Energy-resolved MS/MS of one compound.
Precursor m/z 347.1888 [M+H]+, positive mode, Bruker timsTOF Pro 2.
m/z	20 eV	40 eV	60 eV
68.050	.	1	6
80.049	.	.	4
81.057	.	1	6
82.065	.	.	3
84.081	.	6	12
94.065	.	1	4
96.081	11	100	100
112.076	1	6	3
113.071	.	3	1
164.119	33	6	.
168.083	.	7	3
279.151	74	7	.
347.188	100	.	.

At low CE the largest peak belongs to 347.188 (C18H24FN4O2+); by high CE, 96.081 (C6H10N+) is largest.
Q: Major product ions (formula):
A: 279.151 C15H20FN2O2+; 164.119 C9H14N3+; 96.081 C6H10N+; 84.081 C5H10N+
Q: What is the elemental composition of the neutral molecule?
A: C18H23FN4O2
Q: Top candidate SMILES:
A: O=C(CN1CCCC1Cn1cccn1)NCCOc1ccc(F)cc1
Q: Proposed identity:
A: N-[2-(4-fluorophenoxy)ethyl]-2-{2-[(1H-pyrazol-1-yl)methyl]pyrrolidin-1-yl}acetamide
